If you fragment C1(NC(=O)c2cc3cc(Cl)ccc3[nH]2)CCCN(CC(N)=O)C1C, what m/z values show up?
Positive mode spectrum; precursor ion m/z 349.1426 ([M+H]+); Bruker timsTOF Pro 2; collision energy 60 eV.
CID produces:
```text
77.0394 : 4 (C6H5+)
79.0550 : 13 (C6H7+)
80.0500 : 3 (C5H6N+)
81.0705 : 20 (C6H9+)
82.0658 : 14 (C5H8N+)
84.0811 : 2 (C5H10N+)
94.0654 : 2 (C6H8N+)
95.0734 : 3 (C6H9N+)
96.0813 : 6 (C6H10N+)
97.0889 : 5 (C6H11N+)
98.0971 : 27 (C6H12N+)
108.0815 : 3 (C7H10N+)
110.0975 : 100 (C7H12N+)
117.0589 : 3 (C8H7N+)
123.0004 : 59
150.0114 : 52 (C8H5ClN+)
155.1189 : 6 (C8H15N2O+)
177.0224 : 3 (C9H6ClN2+)
178.0066 : 79 (C9H5ClNO+)
```
CCS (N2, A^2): 191.4
